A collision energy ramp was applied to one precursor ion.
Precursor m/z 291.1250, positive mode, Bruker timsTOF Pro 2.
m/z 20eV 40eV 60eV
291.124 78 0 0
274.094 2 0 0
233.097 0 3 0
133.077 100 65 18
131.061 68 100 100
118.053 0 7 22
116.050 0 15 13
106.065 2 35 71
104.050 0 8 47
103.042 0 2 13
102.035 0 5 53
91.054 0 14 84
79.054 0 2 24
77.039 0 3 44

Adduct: [M+H-NH3]+
Top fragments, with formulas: 133.077 C8H9N2+; 118.053 C7H6N2+; 116.050 C8H6N+; 106.065 C7H8N+; 104.050 C7H6N+; 102.035 C7H4N+; 91.054 C7H7+; 79.054 C6H7+
What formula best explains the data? C16H22ClN3O
Canonical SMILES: CC(C)Cc1nnc(C(C)N(C)Cc2ccc(Cl)cc2)o1
